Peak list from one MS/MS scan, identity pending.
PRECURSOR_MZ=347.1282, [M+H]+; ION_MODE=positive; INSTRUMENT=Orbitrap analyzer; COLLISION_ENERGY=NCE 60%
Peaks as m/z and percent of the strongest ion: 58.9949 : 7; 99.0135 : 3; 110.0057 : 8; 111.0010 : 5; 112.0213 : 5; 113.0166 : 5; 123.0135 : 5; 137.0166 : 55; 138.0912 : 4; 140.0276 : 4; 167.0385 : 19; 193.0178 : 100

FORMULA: C15H18N6O2S
SMILES: O=C1CCC(NC(=O)Nc2cn[nH]c2-c2nccs2)C2(CCC2)N1
